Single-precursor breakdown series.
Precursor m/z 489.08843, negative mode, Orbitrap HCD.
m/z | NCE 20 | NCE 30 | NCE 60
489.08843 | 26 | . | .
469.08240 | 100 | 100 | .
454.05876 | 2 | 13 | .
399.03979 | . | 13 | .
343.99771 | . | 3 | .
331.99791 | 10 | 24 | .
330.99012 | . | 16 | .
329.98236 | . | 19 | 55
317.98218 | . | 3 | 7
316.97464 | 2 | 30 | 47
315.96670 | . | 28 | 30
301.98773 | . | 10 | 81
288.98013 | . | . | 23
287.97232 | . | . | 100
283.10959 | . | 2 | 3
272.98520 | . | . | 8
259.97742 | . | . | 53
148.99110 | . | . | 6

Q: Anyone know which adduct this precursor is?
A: [M-H]-
Q: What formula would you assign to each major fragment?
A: 469.08240 C23H19Cl2N4O3-, 454.05876 C22H16Cl2N4O3-
Q: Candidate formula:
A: C23H21Cl2FN4O3
Q: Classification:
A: Benzodiazines
Q: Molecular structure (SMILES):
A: C=CC(=O)N1CCC(Oc2cc3c(Nc4ccc(Cl)c(Cl)c4F)ncnc3cc2OC)CC1
Q: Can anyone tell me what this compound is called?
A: Poziotinib
